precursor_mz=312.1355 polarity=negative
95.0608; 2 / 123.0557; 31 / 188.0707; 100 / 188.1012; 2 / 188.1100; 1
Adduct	[M-H]-
Candidate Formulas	C17H19N3O3 (+0.4 ppm), C15H21F2N3S (+1.1 ppm), C11H25Cl2N5O (-2.7 ppm), C13H23F3NO2P (+3.0 ppm), C14H26ClF2NS (-4.7 ppm); 18 CHNOPSFCl formulas within 5 ppm
Formula	C17H19N3O3
Fragments	123.0557 C6H7N2O-
Smiles	CC(=NNC(=O)CCC(=O)NCc1ccccc1)c1ccco1
Instrument	Orbitrap ID-X
Collision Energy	NCE 15%
